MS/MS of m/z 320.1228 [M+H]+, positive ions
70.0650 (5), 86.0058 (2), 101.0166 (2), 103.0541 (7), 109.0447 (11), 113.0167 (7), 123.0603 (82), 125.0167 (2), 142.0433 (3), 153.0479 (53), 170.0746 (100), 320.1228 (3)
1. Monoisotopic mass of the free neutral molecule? 319.1155
2. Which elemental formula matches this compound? C16H18FN3OS
3. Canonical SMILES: O=C(CCc1ccccc1F)NC1CCN(c2nccs2)C1
4. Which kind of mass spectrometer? Orbitrap ID-X
5. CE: NCE 45%
